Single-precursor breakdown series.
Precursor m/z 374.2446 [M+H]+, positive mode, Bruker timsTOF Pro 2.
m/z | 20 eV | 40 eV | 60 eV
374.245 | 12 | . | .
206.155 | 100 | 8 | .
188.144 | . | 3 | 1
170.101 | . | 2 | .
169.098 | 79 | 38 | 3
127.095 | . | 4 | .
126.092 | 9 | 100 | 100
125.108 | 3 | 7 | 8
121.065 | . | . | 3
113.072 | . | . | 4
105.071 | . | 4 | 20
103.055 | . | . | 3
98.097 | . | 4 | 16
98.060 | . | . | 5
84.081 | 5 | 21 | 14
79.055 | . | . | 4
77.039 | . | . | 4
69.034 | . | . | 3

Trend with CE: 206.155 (C13H20NO+) dominant early, 126.092 (C7H12NO+) dominant late.
From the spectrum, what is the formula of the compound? C21H31N3O3. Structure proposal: Cc1cccc(C)c1OC1CCN(C(=O)NC(C)CN2CCCC2=O)CC1.
